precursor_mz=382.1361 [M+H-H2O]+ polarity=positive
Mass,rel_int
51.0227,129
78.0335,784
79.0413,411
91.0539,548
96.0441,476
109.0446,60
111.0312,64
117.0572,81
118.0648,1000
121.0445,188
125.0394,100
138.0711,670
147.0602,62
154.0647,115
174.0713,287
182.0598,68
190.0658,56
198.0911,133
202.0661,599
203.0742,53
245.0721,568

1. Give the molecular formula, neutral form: C21H19F2N3O3
2. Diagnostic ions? 91.0539 = benzyl/tropylium
3. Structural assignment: O=C(NCc1ccc(Oc2cccnc2)c(F)c1)NCC(O)c1ccc(F)cc1
4. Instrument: Orbitrap ID-X
5. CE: NCE 60%
